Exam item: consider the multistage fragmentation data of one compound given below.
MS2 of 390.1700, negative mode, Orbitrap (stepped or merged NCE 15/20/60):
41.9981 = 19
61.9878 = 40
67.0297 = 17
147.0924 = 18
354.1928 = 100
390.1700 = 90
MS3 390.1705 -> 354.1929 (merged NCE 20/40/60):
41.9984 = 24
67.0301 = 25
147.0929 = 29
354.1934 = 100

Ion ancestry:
C19H25ClN5O2- -(ClH)-> C19H24N5O2-
ADDUCT: [M+Cl]-
FORMULA: C19H25N5O2
SMILES: c1(C)nc(C2CC2)nc(C)c1C(=O)NC1CC(Cn2cccn2)CC1O
